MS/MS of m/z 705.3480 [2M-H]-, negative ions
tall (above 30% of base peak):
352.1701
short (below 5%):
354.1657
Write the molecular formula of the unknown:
C17H27N3O3S
Major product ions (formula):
352.1701 C17H26N3O3S-
Instrument:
Bruker timsTOF Pro 2
CE:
40 eV
Collision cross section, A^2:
273.5
